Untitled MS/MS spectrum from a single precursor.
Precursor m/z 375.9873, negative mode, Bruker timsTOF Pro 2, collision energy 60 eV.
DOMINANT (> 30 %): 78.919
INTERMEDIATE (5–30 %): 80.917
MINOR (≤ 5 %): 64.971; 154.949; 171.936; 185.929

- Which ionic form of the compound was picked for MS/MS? [M-H]-
- Neutral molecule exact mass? 376.9933
- Can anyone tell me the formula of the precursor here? C13H15BrNO5S-
- MS2 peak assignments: 78.919 Br-
- m/z 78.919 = Br-
- What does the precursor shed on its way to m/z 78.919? C13H15NO5S
- Any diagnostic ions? 78.919 = bromide
- What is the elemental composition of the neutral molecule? C13H16BrNO5S
- Rings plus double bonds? 6
- Substructures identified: carboxylic acid; methoxy; sulfonamide; benzene ring; piperidine; aryl bromide
- Report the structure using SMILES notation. COc1ccc(Br)cc1S(=O)(=O)N1CCC(C(=O)O)CC1
